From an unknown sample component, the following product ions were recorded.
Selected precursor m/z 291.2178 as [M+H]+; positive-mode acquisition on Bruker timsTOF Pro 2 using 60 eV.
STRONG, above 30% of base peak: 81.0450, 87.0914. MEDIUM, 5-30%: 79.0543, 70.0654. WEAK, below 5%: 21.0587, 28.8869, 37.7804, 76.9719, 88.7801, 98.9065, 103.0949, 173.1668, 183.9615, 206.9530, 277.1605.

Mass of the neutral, [M+H]+ basis: 291.2178 - 1.0073 = 290.2105 Da
8 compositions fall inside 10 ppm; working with C16H26N4O (-0.5 ppm; RDBE 6).
My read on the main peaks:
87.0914 C4H11N2+, loss of C12H16N2O
81.0450 C4H5N2+, loss of C12H22N2O
79.0543 C6H7+, loss of C10H20N4O
70.0654 C4H8N+, loss of C12H19N3O
Interpreted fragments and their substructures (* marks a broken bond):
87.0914 *N1CCN(*)CC1
81.0450 *Cc1c[nH]cn1
Pretty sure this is O=C(CCC1CCCC1)N1CCN(Cc2c[nH]cn2)CC1 - formula checks out as C16H26N4O.
A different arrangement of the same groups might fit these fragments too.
